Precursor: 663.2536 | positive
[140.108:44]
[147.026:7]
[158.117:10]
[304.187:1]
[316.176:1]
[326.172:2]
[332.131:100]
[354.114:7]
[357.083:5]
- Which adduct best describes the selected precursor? [2M+H]+
- Molecular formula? C18H21NO3S
- Write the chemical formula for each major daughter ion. 332.131 C18H22NO3S+; 158.117 C8H16NO2+; 147.026 C9H7S+; 140.108 C8H14NO+
- Write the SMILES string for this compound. O=C(O)CCC1CCCCN1C(=O)Cc1csc2ccccc12
- Which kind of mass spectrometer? Bruker timsTOF Pro 2
- Which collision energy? stepped 20/40/60 eV
- Collision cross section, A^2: 238.7
